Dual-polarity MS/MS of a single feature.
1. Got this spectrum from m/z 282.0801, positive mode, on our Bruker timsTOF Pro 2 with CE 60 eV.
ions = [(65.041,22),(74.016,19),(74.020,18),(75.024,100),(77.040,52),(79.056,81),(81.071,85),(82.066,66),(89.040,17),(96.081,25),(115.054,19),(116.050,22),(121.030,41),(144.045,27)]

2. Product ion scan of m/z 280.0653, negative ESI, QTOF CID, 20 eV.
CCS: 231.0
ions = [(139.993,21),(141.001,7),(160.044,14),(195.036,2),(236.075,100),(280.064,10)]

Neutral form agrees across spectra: 281.0728 from 282.0801 as [M+H]+, 281.0726 from 280.0653 as [M-H]-.
1. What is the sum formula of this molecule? C13H15NO4S
2. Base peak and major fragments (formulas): from the [M+H]+ precursor, 96.081 C6H10N+, 81.071 C6H9+, 79.056 C6H7+, 77.040 C6H5+, 75.024 C6H3+
3. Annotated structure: C=CCN(CC=C)S(=O)(=O)c1ccc(C(=O)O)cc1
